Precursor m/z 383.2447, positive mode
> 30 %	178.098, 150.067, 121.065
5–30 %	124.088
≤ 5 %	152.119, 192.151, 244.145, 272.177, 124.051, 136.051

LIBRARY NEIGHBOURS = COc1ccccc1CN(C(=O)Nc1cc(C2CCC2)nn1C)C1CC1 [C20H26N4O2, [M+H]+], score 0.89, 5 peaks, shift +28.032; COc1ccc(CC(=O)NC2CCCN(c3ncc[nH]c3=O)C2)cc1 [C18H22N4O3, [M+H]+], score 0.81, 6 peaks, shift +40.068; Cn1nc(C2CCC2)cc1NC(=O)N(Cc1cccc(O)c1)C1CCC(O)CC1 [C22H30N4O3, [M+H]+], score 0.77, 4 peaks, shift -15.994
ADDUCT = [M+H]+
FORMULA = C22H30N4O2
PRECURSOR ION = C22H31N4O2+
FRAGMENTS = 178.098 C9H12N3O+; 150.067 C7H8N3O+; 121.065 C8H9O+
DIAGNOSTIC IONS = 121.065 = methoxybenzyl
SMILES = COc1ccc(CN(C(=O)Nc2cc(C3CCC3)nn2C)C(C)C2CC2)cc1
INSTRUMENT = Bruker timsTOF Pro 2
COLLISION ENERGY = 40 eV
CCS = 201.2
